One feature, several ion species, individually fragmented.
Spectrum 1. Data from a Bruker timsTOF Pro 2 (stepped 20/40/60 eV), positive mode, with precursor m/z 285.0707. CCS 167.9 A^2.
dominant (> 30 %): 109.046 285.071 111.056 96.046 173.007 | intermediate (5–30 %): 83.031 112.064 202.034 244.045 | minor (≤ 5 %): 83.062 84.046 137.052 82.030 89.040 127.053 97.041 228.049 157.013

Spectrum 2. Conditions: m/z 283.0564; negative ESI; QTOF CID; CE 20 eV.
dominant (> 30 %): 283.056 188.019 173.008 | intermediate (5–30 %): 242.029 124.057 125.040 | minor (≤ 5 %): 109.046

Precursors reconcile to 284.0634 from 285.0707 as [M+H]+, 284.0637 from 283.0564 as [M-H]-.
Formula: C12H13FN2O3S
Fragments: from the [M+H]+ precursor, 202.034 C8H9FNO2S+, 173.007 C7H6FO2S+, 112.064 C5H8N2O+, 109.046 C7H6F+, 83.062 C4H7N2+
Smiles: Cc1cc(F)cc(S(=O)(=O)NCc2cc(C)no2)c1
Name: 3-fluoro-5-methyl-N-[(3-methyl-1,2-oxazol-5-yl)methyl]benzene-1-sulfonamide
